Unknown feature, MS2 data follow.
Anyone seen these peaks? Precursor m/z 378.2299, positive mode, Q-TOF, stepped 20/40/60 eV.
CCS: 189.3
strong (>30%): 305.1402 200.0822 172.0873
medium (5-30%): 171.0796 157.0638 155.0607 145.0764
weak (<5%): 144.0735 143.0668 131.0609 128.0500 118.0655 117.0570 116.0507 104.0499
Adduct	[M+H]+
Neutral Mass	377.2216
Fragments	305.1402 C18H17N4O+; 200.0822 C11H10N3O+; 172.0873 C10H10N3+
Formula	C22H27N5O
Rdbe	12
Groups	amide, tertiary amine, aniline nitrogen, benzene ring, pyrazole
Smiles	CCN(CC)Cc1ccc(NC(=O)c2cccc(Nc3cnn(C)c3)c2)cc1
